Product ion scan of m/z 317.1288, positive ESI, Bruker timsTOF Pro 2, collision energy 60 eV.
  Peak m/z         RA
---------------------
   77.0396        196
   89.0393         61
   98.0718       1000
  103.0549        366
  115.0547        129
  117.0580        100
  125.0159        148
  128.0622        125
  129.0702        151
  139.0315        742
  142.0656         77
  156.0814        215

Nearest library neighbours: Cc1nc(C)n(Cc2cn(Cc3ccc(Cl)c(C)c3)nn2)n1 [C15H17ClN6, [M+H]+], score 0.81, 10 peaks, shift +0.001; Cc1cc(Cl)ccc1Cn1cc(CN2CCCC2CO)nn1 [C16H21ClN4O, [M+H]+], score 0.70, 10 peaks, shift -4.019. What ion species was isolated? [M+H]+. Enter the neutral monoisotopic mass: 316.1203. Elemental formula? C15H17ClN6. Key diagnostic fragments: 125.0159 = chlorobenzyl, 77.0396 = phenyl. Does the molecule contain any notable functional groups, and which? benzene ring, aryl chloride. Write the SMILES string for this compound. Cc1nc(C)n(Cc2cn(Cc3ccc(Cl)cc3C)nn2)n1.
